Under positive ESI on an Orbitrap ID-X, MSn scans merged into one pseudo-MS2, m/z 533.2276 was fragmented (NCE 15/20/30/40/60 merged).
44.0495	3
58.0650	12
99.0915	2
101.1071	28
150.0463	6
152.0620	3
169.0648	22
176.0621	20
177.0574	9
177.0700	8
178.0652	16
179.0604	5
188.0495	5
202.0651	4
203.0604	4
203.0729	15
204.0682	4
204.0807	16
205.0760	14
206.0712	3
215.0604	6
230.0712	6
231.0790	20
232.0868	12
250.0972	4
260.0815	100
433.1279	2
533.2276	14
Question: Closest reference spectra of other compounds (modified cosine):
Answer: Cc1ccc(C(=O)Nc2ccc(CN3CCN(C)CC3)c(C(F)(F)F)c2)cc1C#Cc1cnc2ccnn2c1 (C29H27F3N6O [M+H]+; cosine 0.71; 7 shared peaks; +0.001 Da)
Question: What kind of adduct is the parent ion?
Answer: [M+H]+
Question: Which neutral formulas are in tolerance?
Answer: C33H37ClO2S (+0.1 ppm), C29H27F3N6O (+0.9 ppm), C19H33F5N8S2 (+2.5 ppm), C17H37ClF4N6O4S (-3.5 ppm); 202 CHNOPSFCl formulas within 5 ppm
Question: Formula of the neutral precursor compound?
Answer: C29H27F3N6O
Question: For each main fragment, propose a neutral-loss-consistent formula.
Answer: 260.0815 C16H10N3O+, 232.0868 C15H10N3+, 101.1071 C5H13N2+
Question: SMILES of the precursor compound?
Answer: C1CN(C)CCN1Cc1ccc(NC(=O)c2ccc(C)c(C#Cc3cnc4[nH]ncc4c3)c2)cc1C(F)(F)F
